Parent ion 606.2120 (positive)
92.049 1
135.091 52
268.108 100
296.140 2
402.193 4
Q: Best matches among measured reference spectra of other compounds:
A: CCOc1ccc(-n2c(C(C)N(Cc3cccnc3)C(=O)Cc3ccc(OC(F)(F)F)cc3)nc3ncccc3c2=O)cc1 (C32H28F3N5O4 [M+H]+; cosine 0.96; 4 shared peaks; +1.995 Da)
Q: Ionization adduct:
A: [M+H]+
Q: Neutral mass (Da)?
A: 605.2050
Q: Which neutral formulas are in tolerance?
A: C32H27F4N5O3 (-0.5 ppm), C27H36ClF4N5S2 (+1.7 ppm), C28H31F4N7S2 (+4.7 ppm); 337 CHNOPSFCl formulas within 5 ppm
Q: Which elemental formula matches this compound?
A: C32H27F4N5O3
Q: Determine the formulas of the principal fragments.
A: 268.108 C15H14N3O2+; 135.091 C8H11N2+
Q: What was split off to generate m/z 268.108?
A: C17H14F4N2O
Q: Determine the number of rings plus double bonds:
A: 20
Q: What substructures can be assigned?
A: amide; benzene ring; pyridine; pyrimidine; trifluoromethyl; aryl fluoride
Q: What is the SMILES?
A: CCOc1ccc(-n2c(C(C)N(Cc3cccnc3)C(=O)Cc3ccc(F)c(C(F)(F)F)c3)nc3ncccc3c2=O)cc1
Q: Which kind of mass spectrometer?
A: Orbitrap ID-X
Q: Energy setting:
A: NCE 30%
